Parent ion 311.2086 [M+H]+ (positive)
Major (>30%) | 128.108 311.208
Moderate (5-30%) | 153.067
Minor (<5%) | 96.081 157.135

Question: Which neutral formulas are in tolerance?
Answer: C13H31N2O4P (-2.6 ppm), C15H26N4O3 (+2.7 ppm), C13H23FN8 (-5.3 ppm), C10H24F2N8O (-9.0 ppm); 13 CHNOPSFCl formulas within 10 ppm
Question: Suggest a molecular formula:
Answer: C15H26N4O3
Question: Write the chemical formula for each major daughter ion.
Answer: 153.067 C7H9N2O2+, 128.108 C7H14NO+
Question: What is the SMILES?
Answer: O=c1n(C)cc(CN(C)CC2CC(OC)CN2C)c(=O)n1C
Question: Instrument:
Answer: Bruker timsTOF Pro 2
Question: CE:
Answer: 20 eV
Question: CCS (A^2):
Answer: 171.0
